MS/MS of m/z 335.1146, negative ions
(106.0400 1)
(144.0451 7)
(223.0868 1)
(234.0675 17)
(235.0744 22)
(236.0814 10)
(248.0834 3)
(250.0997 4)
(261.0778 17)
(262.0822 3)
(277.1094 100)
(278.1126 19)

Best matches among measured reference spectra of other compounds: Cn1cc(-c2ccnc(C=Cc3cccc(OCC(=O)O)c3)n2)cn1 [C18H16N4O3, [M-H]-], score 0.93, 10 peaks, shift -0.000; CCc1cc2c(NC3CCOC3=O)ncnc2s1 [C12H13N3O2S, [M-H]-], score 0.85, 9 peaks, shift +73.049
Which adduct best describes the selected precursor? [M-H]-
Formulas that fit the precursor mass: C18H16N4O3 (-1.1 ppm), C16H15F3N4O (+6.2 ppm), C17H21ClN2O3 (-6.5 ppm), C10H21ClN8OS (-8.6 ppm); 67 CHNOPSFCl formulas within 10 ppm
Which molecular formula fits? C18H16N4O3
Top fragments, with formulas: 277.1094 C16H13N4O-, 261.0778 C15H9N4O-
Top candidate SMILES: Cn1cc(-c2ccnc(C=Cc3ccc(OCC(=O)O)cc3)n2)cn1
MS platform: Bruker timsTOF Pro 2
Energy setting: 40 eV
CCS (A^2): 223.9
